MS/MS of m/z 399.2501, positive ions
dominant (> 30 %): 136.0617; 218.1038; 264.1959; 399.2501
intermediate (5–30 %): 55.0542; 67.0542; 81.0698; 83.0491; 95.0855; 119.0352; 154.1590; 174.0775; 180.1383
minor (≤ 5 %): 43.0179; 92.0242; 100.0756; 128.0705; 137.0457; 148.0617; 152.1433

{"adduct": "[M+H]+", "candidate_formulas": "C21H30N6O2 (-0.5 ppm), C18H34ClF3N4 (+1.0 ppm), C15H36Cl2N8 (-3.0 ppm); 28 CHNOPSFCl formulas within 5 ppm", "formula": "C21H30N6O2", "diagnostic_ions": "136.0617 = protonated adenine", "smiles": "Nc1ncnc2c1ncn2CC1CCC(C(=O)N2CCCC3(CCCCC3)C2)O1", "instrument": "Orbitrap ID-X, MSn scans merged into one pseudo-MS2", "collision_energy": "stepped or merged NCE 20/40/45/60"}
